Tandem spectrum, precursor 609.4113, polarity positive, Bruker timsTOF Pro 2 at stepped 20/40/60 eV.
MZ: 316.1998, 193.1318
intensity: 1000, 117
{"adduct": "[2M+Na]+", "neutral_mass": "293.2103", "formula": "C16H27N3O2", "fragments": "316.1998 C16H27N3NaO2+; 193.1318 C9H18N2NaO+", "smiles": "CN(C)C(=O)CC1CCN(C(=O)NC2C=CCCC2)CC1", "name": "N-(cyclohex-2-en-1-yl)-4-[(dimethylcarbamoyl)methyl]piperidine-1-carboxamide"}
